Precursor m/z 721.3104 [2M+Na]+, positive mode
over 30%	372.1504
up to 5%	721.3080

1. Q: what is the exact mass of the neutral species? 349.1602
2. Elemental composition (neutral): C18H21F2N3O2
3. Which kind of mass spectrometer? Bruker timsTOF Pro 2
4. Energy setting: 20/40/60 eV combined
5. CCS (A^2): 249.0
